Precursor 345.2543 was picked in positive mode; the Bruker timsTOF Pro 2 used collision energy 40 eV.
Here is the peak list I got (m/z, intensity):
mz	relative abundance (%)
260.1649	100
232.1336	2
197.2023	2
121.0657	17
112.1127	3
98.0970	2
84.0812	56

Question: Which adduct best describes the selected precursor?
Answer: [M+H]+
Question: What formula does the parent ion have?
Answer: C21H33N2O2+
Question: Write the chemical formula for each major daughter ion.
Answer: 260.1649 C16H22NO2+, 121.0657 C8H9O+, 112.1127 C7H14N+, 84.0812 C5H10N+
Question: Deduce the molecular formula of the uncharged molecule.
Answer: C21H32N2O2
Question: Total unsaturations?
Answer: 7
Question: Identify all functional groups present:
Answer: amide; methoxy; tertiary amine; benzene ring; piperidine
Question: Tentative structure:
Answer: COc1ccc(CC(=O)N2CCCCC2CCN2CCCCC2)cc1
